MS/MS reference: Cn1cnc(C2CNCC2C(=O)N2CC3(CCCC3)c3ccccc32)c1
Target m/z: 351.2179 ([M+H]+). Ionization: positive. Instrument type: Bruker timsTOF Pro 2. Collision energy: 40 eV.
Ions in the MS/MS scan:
94.066 [9] = C6H8N+
108.081 [14] = C7H10N+
109.078 [6] = C6H9N2+
120.069 [10] = C7H8N2+
121.076 [8] = C7H9N2+
133.077 [12] = C8H9N2+
135.092 [100] = C8H11N2+
149.071 [12] = C8H9N2O+
150.103 [14] = C8H12N3+
161.071 [10] = C9H9N2O+
178.098 [62] = C9H12N3O+
186.128 [6] = C13H16N+
CCS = 190.3
